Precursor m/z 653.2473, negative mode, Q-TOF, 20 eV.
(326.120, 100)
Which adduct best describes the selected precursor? [2M-H]-. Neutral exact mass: 327.1271. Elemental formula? C19H18FNO3.
